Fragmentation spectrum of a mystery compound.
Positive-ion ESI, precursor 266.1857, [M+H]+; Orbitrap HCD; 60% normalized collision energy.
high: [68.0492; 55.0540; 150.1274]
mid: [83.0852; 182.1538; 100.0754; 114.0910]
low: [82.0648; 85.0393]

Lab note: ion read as [M+H]+, so M = 266.1857 - 1.0073 = 265.1784 Da.
Against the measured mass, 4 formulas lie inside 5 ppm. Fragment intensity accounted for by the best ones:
C9H24ClN7 +1.0 ppm, 33%
C14H23N3O2 -2.3 ppm, 100%
C7H20FN9O +3.5 ppm, 95%
C7H23N9S -4.9 ppm, 72%
Only C14H23N3O2 explains m/z 182.1538, assigning it to C11H20NO+; C7H20FN9O does not.
Most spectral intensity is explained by C14H23N3O2; it sits at -2.3 ppm with RDBE 5.
Sub-formulas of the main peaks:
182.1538 C11H20NO+, loss of C3H4N2O
150.1274 C10H16N+, loss of C4H8N2O2
114.0910 C6H12NO+, loss of C8H12N2O
100.0754 C5H10NO+, loss of C9H14N2O
83.0852 C6H11+, loss of C8H13N3O2
82.0648 C5H8N+, loss of C9H16N2O2
68.0492 C4H6N+, loss of C10H18N2O2
55.0540 C4H7+, loss of C10H17N3O2
Parts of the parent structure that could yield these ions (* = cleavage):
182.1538 *C1CC(OC)CN1CC1CCCC1
150.1274 *C1CC(*)N(CC2CCCC2)C1
114.0910 *CN1CC(OC)CC1*
100.0754 *C1CC(OC)CN1*
Formula C14H23N3O2 - structure COC1CC(c2nnc(C)o2)N(CC2CCCC2)C1.
